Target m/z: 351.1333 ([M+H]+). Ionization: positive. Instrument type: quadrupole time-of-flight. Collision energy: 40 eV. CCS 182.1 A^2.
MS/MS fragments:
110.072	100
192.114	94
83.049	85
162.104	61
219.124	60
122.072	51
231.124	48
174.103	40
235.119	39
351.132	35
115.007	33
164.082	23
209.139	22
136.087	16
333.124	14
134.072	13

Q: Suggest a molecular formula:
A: C15H19ClN6O2
Q: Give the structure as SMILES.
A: Cc1nccc(NC2COCCC2NC(=O)Cn2cc(Cl)cn2)n1
Q: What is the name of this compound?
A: 2-(4-chloro-1H-pyrazol-1-yl)-N-[(3S,4S)-3-[(2-methylpyrimidin-4-yl)amino]oxan-4-yl]acetamide
